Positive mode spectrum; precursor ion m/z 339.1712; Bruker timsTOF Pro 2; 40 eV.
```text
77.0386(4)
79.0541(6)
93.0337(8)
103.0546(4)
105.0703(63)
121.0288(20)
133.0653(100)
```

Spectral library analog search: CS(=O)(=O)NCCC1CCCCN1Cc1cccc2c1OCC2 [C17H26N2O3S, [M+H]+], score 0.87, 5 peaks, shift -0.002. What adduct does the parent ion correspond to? [M+H]+. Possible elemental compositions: C17H23FN2O4 (-0.8 ppm), C20H22N2O3 (+2.6 ppm), C20H25ClF2 (+7.8 ppm), C7H22ClF3N10 (-9.0 ppm); 45 CHNOPSFCl formulas within 10 ppm. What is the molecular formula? C20H22N2O3. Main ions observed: 133.0653 C9H9O+; 121.0288 C7H5O2+; 105.0703 C8H9+; 103.0546 C8H7+; 93.0337 C6H5O+; 79.0541 C6H7+; 77.0386 C6H5+. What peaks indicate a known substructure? 77.0386 = phenyl. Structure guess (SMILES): Cc1cccc(C(=O)N2CCN(C(=O)c3cccc(O)c3)CC2)c1C.
